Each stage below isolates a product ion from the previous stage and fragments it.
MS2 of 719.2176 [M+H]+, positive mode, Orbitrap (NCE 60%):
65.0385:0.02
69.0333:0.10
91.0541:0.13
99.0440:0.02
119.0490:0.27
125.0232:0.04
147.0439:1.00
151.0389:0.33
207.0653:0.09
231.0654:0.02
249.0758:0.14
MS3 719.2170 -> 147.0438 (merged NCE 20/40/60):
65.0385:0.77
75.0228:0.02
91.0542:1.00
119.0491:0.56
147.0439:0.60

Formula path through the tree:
C34H39O17+ -(C25H32O15)-> C9H7O2+
Which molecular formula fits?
C34H38O17
Can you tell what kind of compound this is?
Organooxygen compounds
Which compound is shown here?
Aloenin B
Resolved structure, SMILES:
COc1cc(-c2c(C)cc(OC3OC(CO)C(O)C(O)C3O)cc2OC2OC(CO)C(O)C(O)C2OC(=O)C=Cc2ccc(O)cc2)oc(=O)c1
Taxonomic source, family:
Asphodelaceae
